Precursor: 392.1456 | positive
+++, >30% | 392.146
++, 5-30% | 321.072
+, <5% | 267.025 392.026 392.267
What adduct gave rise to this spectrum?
[M+H]+
Write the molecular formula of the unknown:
C19H25N3O2S2
Write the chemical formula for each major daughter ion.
321.072 C15H17N2O2S2+
What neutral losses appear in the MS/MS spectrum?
C4H9N (pyrrolidine) to 321.072
In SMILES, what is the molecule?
c1cccc(-c2ncc(S(=O)(=O)N3CCCC(N4CCCC4)CC3)s2)c1
Instrument:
Orbitrap ID-X
Collision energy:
NCE 15%
